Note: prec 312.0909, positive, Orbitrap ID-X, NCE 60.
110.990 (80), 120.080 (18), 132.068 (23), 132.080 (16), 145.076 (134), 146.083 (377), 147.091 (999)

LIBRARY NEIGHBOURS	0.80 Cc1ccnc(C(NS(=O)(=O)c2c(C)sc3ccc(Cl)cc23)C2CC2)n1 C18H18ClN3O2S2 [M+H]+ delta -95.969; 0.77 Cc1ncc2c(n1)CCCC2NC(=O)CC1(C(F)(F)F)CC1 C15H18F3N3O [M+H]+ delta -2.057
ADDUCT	[M+H]+
CANDIDATE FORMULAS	C6H17Cl2F2N7O (-1.1 ppm), C15H13N5OS (-1.5 ppm), C9H12F3N5O4 (-1.7 ppm), C16H14N3O2P (+4.1 ppm), C8H15F5N3O2P (+4.6 ppm); 25 CHNOPSFCl formulas within 5 ppm
FORMULA	C15H13N5OS
PRECURSOR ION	C15H14N5OS+
RDBE	12
GROUPS	aniline nitrogen; benzene ring; furan
NAME	4-[6-(furan-2-yl)[1,2,4]triazolo[3,4-b][1,3,4]thiadiazol-3-yl]-N,N-dimethylaniline
SMILES	CN(C)c1ccc(-c2nnc3sc(-c4ccco4)nn23)cc1
